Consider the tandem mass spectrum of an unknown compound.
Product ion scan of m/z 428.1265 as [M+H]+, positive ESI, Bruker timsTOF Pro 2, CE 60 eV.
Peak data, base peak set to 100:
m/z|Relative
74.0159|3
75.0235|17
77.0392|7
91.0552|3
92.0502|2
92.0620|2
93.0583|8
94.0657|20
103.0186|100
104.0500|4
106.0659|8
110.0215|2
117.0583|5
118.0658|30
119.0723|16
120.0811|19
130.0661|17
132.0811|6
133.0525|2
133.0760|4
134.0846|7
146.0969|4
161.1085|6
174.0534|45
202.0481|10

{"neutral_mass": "427.1177", "precursor_ion": "C19H21F3N3O3S+", "fragments": "202.0481 C9H7F3NO+, 174.0534 C8H7F3N+, 132.0811 C9H10N+, 120.0811 C8H10N+, 94.0657 C6H8N+", "formula": "C19H20F3N3O3S", "rdbe": "10", "groups": "amide; aniline nitrogen; sulfonamide; benzene ring; pyrrolidine; trifluoromethyl", "smiles": "O=C(NCC(F)(F)F)c1ccc(S(=O)(=O)N2CCC(Nc3ccccc3)C2)cc1", "name": "4-{[3-(phenylamino)pyrrolidin-1-yl]sulfonyl}-N-(2,2,2-trifluoroethyl)benzamide"}
